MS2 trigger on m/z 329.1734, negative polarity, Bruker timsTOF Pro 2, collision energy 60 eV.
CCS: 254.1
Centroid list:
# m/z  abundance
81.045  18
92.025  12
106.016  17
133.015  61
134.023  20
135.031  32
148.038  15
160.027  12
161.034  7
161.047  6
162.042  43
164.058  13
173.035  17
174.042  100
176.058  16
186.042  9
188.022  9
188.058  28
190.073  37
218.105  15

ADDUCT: [M-H]-
PRECURSOR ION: C16H21N6O2-
FORMULA: C16H22N6O2
SMILES: CC(C)(C)n1ncc2c(=O)[nH]c(N3CCN(C4CC4)C(=O)C3)nc21
